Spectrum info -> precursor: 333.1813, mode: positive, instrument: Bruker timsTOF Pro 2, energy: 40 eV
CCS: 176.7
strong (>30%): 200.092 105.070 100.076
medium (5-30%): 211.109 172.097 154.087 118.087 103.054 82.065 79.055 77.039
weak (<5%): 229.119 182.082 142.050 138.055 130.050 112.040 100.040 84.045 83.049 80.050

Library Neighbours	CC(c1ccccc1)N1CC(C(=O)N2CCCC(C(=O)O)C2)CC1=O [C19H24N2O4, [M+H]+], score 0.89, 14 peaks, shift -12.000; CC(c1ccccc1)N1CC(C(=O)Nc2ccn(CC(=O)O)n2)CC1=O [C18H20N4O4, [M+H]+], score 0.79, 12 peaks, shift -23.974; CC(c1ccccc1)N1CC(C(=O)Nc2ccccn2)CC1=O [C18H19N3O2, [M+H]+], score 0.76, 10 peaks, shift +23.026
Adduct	[M+H]+
Formula	C18H24N2O4
Fragments	200.092 C9H14NO4+, 154.087 C8H12NO2+, 118.087 C5H12NO2+, 105.070 C8H9+, 100.076 C5H10NO+
Name	4-[4-hydroxy-2-(hydroxymethyl)pyrrolidine-1-carbonyl]-1-(1-phenylethyl)pyrrolidin-2-one
Smiles	c1cccc(C(C)N2CC(C(=O)N3CC(O)CC3CO)CC2=O)c1
